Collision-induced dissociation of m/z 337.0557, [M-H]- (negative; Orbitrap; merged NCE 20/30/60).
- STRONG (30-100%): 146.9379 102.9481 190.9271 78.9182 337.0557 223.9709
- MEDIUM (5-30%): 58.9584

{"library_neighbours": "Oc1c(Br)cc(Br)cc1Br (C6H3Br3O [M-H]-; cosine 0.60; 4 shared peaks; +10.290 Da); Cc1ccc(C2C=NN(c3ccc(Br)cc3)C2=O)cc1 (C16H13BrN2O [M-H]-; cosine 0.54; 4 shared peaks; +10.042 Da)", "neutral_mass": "338.0630", "formula": "C15H19BrN2O2", "precursor_ion": "C15H18BrN2O2-", "smiles": "O=C(NC1CN(C2CCOCC2)C1)c1cccc(Br)c1"}
